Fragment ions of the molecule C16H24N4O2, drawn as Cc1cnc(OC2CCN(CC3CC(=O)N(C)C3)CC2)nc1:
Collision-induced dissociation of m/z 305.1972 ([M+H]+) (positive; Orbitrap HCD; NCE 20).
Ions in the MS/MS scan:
98.096 (100.0) (C6H12N+)
58.065 (80.8) (C3H8N+)
195.149 (51.1) (C11H19N2O+)
305.198 (12.7) (C16H25N4O2+)
